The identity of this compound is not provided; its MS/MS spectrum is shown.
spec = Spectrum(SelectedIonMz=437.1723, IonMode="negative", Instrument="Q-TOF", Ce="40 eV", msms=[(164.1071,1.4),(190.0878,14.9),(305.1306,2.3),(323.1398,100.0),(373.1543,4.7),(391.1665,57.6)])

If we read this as [M+HCOO]-, the neutral should be 437.1723 - 44.9982 = 392.1741 Da.
Of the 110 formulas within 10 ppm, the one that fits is C23H24N2O4 (+1.2 ppm, RDBE 13).
Taking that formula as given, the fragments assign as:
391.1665 C23H23N2O4-, loss of formic acid from the adduct (CH2O2)
373.1543 C23H21N2O3-, loss of CH4O3
323.1398 C19H19N2O3-, loss of C5H6O3
190.0878 C11H12NO2-, loss of C13H13NO4
Substructures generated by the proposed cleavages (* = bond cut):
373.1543 *c1ccc(C(C)(C)C)cc1NC(=O)c1ccc(C)c(NC(=O)c2ccco2)c1
323.1398 *C(=O)Nc1cc(C(=O)Nc2cc(C(C)(C)C)ccc2O)ccc1C
190.0878 *C(=O)Nc1cc(C(C)(C)C)ccc1O
Compound: N-{5-[(5-tert-butyl-2-hydroxyphenyl)carbamoyl]-2-methylphenyl}furan-2-carboxamide. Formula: C23H24N2O4. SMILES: Cc1ccc(C(=O)Nc2cc(C(C)(C)C)ccc2O)cc1NC(=O)c1ccco1.
